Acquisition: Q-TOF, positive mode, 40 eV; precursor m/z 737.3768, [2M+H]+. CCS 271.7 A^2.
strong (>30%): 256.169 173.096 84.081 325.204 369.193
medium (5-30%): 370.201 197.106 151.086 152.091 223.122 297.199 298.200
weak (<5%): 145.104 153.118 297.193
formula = C20H24N4O3
diagnostic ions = 84.081 = tetrahydropyridinium (piperidine type)
smiles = Cc1ccc(C2CC2C(=O)N2CCCC(n3cc(C(=O)O)nn3)C2)cc1C
